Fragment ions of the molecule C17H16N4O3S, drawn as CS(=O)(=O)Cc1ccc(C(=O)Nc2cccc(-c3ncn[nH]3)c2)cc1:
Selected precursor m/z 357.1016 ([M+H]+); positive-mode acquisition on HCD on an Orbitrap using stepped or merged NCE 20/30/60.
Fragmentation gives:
{picco 357.1013: 44, picco 278.1163: 38, picco 277.1084: 99, picco 249.1133: 7, picco 248.1058: 4, picco 222.1024: 2, picco 181.0885: 2, picco 180.0807: 2, picco 160.0741: 2, picco 119.0488: 100, picco 118.0410: 73, picco 109.0644: 7, picco 91.0538: 8, picco 90.0460: 38, picco 89.0382: 3, picco 66.0461: 2}
